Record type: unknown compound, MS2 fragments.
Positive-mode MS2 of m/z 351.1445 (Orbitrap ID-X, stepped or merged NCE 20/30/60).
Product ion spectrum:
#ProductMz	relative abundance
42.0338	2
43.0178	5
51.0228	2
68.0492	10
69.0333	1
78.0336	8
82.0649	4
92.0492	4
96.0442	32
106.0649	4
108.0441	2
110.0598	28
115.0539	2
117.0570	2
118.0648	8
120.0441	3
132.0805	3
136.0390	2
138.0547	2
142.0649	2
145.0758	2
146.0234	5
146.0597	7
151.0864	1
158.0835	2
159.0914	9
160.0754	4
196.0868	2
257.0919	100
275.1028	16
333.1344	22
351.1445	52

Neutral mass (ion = [M+H]+): 351.1445 - 1.0073 = 350.1372 Da.
At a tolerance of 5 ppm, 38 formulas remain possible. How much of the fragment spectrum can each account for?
C19H18N4O3 -1.9 ppm, 95%
C10H20FN8O3P -2.2 ppm, 92%
C12H18N10OS -3.9 ppm, 92%
A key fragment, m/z 146.0234, matches C8H4NO2+ derived from C19H18N4O3 and has no counterpart in C12H18N10OS.
Taking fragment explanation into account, C19H18N4O3 ranks highest (-1.9 ppm; RDBE 13).
Breaking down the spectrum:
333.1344 C19H17N4O2+, loss of water (H2O)
257.0919 C14H13N2O3+, loss of C5H6N2
118.0648 C8H8N+, loss of C11H11N3O3
110.0598 C6H8NO+, loss of C13H11N3O2
96.0442 C5H6NO+, loss of C14H13N3O2
78.0336 C5H4N+, loss of C14H15N3O3
68.0492 C4H6N+, loss of C15H13N3O3
Substructures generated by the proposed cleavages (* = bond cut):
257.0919 *C(=O)c1cccc(NC(=O)Cc2c(C)noc2C)c1
110.0598 *Cc1c(C)noc1C
96.0442 *c1c(C)noc1C
78.0336 *c1ccccn1
Compound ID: 3-[2-(3,5-dimethyl-1,2-oxazol-4-yl)acetamido]-N-(pyridin-2-yl)benzamide; molecular formula C19H18N4O3; SMILES Cc1noc(C)c1CC(=O)Nc1cccc(C(=O)Nc2ccccn2)c1
